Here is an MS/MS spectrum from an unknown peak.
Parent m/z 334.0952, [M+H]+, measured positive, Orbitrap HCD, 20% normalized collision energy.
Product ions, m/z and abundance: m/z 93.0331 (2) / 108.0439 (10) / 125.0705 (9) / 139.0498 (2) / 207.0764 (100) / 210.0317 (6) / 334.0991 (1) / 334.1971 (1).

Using [M+H]+, the arithmetic 334.0952 - 1.0073 gives 333.0879 Da for M.
Against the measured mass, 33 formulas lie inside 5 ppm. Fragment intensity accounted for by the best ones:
C15H16N3O4P +0.2 ppm, 100%
C16H16ClN3O3 -0.3 ppm, 100%
C11H13F2N5O5 -1.7 ppm, 100%
NOTE: C16H16ClN3O3 and C15H16N3O4P tie on coverage -> reporting C16H16ClN3O3 (-0.3 ppm, RDBE 10)
How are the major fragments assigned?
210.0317 C10H9ClNO2+, loss of C6H8N2O
207.0764 C10H11N2O3+, loss of C6H6ClN
125.0705 C6H9N2O+, loss of C10H8ClNO2
108.0439 C6H6NO+, loss of C10H11ClN2O2
Matched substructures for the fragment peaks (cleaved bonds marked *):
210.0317 *C(=O)CCC(=O)Nc1ccccc1Cl
207.0764 *C(=O)CCC(=O)NN=C(C)c1ccco1
125.0705 *NN=C(C)c1ccco1
108.0439 *N=C(C)c1ccco1
Solution: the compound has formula C16H16ClN3O3 and SMILES CC(=NNC(=O)CCC(=O)Nc1ccccc1Cl)c1ccco1.
